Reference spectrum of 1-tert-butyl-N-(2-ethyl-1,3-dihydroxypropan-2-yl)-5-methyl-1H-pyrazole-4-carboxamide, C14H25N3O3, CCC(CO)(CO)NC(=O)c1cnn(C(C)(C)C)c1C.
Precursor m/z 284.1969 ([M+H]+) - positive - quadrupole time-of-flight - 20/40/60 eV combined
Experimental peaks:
BIG PEAKS [> 30 %]:
109.041 [C5H5N2O+]
MID-SIZE PEAKS [5–30 %]:
165.103 [C9H13N2O+] 228.135 [C10H18N3O3+] 102.092 [C5H12NO+] 284.197 [C14H26N3O3+]
SMALL PEAKS [≤ 5 %]:
210.125 [C10H16N3O2+] 82.030 [C4H4NO+]
Ion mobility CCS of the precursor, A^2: 172.3
